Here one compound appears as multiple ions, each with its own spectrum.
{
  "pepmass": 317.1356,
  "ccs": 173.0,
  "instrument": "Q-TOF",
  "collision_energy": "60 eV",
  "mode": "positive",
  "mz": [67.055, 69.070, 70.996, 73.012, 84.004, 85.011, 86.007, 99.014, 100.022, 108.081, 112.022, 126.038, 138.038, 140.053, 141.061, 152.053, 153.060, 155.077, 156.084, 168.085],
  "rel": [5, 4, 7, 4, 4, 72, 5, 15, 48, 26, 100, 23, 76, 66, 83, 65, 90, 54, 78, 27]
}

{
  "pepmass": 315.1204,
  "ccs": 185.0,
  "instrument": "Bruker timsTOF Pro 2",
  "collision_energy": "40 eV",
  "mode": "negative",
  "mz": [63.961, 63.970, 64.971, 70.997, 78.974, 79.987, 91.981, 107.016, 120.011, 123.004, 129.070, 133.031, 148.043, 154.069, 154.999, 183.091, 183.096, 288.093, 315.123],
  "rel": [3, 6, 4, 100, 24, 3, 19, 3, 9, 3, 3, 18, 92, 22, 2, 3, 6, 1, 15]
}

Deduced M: 316.1283 from 317.1356 as [M+H]+, 316.1277 from 315.1204 as [M-H]-.
Provide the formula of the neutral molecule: C14H24N2O2S2. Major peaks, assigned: from the [M+H]+ precursor, 156.084 C8H14NS+, 153.060 C8H11NS+, 141.061 C7H11NS+, 138.038 C7H8NS+, 112.022 C5H6NS+. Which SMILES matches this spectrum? n1c(CCNS(=O)(=O)CC2CCC2)csc1C(C)(C)C.
